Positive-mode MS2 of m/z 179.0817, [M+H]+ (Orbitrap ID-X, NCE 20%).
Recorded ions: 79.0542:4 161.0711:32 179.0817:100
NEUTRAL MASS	178.0742
FORMULA	C9H10N2O2
PRECURSOR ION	C9H11N2O2+
SMILES	O=C(O)c1cc2n(n1)CC1(CC1)C2
